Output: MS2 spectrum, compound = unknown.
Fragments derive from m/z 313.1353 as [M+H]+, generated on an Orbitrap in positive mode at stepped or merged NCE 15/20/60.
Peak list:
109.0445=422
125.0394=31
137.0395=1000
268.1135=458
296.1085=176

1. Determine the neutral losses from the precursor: H3N (ammonia) to 296.1085, CH3NO (formamide (or NH3 + CO)) to 268.1135
2. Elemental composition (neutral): C18H17FN2O2
3. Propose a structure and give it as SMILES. Cc1cc(F)ccc1C(=O)N1Cc2ccccc2CC1C(N)=O
